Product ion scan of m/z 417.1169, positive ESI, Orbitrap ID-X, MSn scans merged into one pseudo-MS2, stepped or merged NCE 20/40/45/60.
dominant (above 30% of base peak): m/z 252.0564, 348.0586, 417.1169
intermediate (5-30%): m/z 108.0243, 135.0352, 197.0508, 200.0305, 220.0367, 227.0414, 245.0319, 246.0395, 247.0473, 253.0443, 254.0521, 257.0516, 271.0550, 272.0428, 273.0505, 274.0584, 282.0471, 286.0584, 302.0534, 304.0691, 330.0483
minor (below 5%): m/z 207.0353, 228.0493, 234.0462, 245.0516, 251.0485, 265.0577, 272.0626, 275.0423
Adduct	[M+H]+
Candidate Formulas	C20H15F3N4O3 (0.0 ppm), C17H20Cl2F2N6 (+0.4 ppm), C25H21ClN2S (-4.3 ppm), C14H26ClN2O8P (-4.6 ppm), C16H23F3O7S (-4.9 ppm); 117 CHNOPSFCl formulas within 5 ppm
Formula	C20H15F3N4O3
Class	Organoheterocyclic compounds > Diazanaphthalenes > Naphthyridines
Smiles	NC1C2CN(c3nc4c(cc3F)c(=O)c(C(=O)O)cn4-c3ccc(F)cc3F)CC12
Name	Trovafloxacin
